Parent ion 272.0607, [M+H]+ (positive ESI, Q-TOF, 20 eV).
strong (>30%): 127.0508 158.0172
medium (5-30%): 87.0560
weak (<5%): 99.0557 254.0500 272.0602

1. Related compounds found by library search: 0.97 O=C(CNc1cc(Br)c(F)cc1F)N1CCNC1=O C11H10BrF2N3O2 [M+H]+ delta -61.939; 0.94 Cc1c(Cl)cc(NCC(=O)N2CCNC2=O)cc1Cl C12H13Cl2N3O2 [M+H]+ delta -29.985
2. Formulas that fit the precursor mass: C11H11ClFN3O2 (+3.8 ppm), C8H9N5O6 (-6.9 ppm), C11H13NO5S (+7.3 ppm); 31 CHNOPSFCl formulas within 10 ppm
3. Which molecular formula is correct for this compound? C11H11ClFN3O2
4. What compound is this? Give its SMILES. O=C(CNc1cccc(Cl)c1F)N1CCNC1=O
